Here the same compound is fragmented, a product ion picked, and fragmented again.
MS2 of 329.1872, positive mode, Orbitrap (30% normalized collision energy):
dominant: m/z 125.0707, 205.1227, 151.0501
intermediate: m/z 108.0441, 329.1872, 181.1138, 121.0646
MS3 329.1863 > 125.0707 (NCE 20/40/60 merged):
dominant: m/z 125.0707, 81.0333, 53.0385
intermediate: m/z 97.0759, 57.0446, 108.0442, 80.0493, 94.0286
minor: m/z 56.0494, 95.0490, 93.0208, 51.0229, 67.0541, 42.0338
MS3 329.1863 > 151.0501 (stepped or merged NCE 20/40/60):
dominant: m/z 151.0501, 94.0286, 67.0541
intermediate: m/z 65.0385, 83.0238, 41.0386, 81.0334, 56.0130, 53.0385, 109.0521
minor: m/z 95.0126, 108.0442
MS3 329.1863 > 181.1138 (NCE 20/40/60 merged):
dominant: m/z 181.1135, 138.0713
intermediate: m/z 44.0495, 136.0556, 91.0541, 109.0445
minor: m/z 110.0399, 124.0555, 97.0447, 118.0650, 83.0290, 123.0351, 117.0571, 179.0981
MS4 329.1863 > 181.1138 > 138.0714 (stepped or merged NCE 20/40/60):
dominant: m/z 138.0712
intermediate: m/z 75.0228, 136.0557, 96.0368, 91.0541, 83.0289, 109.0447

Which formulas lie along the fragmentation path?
C19H25N2O3+ -(C13H16O2)-> C6H9N2O+
C19H25N2O3+ -(C12H18O)-> C7H7N2O2+
ADDUCT	[M+H]+
FORMULA	C19H24N2O3
SMILES	CC(=NNC(=O)c1cc(C(C)C)cc(C(C)C)c1O)c1ccco1
NAME	N'-[1-(2-furyl)ethylidene]-2-hydroxy-3,5-diisopropylbenzohydrazide
